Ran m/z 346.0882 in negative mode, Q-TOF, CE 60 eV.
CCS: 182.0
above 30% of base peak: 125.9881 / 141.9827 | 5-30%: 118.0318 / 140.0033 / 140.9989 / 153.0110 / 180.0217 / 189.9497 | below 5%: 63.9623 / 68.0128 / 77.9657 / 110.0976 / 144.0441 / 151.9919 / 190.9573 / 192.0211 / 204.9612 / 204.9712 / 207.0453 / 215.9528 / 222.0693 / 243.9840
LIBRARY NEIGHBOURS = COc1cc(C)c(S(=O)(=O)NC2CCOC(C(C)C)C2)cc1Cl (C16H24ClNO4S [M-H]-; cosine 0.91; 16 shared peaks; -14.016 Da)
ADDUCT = [M-H]-
NEUTRAL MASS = 347.0958
FORMULA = C15H22ClNO4S
FRAGMENTS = 189.9497 C6H3ClO3S-, 118.0318 C4H8NOS-
SMILES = COc1ccc(S(=O)(=O)NC2CCOC(C(C)C)C2)cc1Cl
